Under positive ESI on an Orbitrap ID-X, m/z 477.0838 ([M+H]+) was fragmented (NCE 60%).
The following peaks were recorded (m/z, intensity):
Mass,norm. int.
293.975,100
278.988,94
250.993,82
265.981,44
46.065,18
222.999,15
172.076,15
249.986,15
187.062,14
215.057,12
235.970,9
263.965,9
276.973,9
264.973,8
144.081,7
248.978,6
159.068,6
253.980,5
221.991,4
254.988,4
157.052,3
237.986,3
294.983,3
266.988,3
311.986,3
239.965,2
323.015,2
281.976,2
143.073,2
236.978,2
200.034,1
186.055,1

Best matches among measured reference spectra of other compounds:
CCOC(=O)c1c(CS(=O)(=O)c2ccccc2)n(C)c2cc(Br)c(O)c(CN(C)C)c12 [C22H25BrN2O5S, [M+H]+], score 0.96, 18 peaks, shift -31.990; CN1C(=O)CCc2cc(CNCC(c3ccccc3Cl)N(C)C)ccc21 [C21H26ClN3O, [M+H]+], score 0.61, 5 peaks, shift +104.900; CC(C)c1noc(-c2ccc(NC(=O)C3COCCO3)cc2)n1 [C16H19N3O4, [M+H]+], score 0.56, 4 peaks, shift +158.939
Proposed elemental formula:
C22H25BrN2O3S
Rings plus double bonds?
11
Which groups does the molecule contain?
ester, phenol, tertiary amine, thioether, benzene ring, indole, aryl bromide
Which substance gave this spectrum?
Arbidol
Enter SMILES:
CCOC(=O)c1c(CSc2ccccc2)n(C)c2cc(Br)c(O)c(CN(C)C)c12
